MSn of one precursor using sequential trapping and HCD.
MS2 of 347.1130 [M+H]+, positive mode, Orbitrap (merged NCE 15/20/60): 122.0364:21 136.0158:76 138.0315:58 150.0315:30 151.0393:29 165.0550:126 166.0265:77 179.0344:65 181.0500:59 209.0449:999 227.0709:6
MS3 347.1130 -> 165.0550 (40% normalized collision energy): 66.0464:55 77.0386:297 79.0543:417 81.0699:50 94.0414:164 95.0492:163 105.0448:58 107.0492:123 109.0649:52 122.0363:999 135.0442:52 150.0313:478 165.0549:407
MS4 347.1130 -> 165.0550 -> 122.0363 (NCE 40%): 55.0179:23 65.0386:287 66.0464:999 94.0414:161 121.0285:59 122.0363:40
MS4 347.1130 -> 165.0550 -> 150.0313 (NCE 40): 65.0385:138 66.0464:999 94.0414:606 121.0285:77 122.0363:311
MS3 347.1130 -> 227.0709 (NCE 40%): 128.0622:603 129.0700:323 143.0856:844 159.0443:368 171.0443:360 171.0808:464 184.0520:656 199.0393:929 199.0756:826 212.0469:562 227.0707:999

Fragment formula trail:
C18H19O7+ -(C9H10O4)-> C9H9O3+ -(C2H3O)-> C7H6O2+
C18H19O7+ -(C9H10O4)-> C9H9O3+ -(CH3)-> C8H6O3+
C18H19O7+ -(C4H8O4)-> C14H11O3+
Which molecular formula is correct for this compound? C18H18O7. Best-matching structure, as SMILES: COC(=O)c1cc(O)cc(OC)c1C(=O)c1c(O)cc(C)cc1OC. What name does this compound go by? Monomethylsulochrin.
